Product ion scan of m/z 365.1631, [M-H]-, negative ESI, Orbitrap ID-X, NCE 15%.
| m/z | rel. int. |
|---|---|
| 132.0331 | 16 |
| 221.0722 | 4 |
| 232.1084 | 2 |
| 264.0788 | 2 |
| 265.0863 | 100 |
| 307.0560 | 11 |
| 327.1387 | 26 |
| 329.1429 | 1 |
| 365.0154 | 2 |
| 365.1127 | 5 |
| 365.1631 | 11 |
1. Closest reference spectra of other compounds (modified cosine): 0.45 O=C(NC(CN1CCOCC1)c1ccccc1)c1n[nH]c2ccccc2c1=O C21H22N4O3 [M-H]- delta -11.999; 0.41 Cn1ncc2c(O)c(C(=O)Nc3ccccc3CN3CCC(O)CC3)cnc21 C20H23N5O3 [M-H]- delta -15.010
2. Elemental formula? C20H22N4O3
